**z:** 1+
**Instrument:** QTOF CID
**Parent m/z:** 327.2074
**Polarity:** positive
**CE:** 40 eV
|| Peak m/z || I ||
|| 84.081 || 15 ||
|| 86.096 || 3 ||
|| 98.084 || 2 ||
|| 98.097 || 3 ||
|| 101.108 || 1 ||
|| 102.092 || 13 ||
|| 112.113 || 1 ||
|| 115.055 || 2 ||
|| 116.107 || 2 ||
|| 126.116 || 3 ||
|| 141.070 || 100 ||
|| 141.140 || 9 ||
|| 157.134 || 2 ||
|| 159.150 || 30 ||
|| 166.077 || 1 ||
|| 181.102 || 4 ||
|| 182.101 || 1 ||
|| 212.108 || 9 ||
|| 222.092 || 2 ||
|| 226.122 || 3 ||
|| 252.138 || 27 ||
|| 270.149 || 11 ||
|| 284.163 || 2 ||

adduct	[M+H]+
formula	C20H26N2O2
smiles	CC(O)CN1CCN(C(=O)Cc2cccc3ccccc23)CC1C
name	1-[4-(2-hydroxypropyl)-3-methylpiperazin-1-yl]-2-(naphthalen-1-yl)ethan-1-one
